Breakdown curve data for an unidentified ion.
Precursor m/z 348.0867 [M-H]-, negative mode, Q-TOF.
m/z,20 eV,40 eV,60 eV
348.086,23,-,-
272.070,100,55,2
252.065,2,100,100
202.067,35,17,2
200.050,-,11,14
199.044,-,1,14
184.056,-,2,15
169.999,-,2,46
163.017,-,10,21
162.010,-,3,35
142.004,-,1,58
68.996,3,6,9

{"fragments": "272.070 C13H10F4NO-; 202.067 C12H9FNO-; 169.999 C8HF3O-; 163.017 C7H3F4-; 162.010 C7H2F4-", "formula": "C15H15F4NO4", "smiles": "COCC1(C(=O)O)CCCN1C(=O)c1ccc(F)cc1C(F)(F)F"}
